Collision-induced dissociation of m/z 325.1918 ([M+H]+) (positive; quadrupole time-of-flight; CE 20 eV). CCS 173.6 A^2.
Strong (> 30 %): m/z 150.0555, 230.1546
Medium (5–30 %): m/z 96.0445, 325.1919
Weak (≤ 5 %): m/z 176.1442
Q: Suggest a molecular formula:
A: C20H24N2O2
Q: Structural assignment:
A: CC1(c2ccccc2)CCCN(C(=O)CCn2ccccc2=O)C1
